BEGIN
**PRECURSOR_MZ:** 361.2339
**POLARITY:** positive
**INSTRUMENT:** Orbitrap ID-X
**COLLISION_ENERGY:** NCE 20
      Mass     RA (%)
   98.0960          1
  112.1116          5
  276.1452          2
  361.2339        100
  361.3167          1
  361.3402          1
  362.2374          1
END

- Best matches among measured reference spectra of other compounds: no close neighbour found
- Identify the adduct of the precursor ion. [M+H]+
- Neutral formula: C18H28N6O2
- SMILES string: Cn1c(=O)[nH]c(=O)c2c1nc(N1CCCCC1)n2CCN1CCCCC1
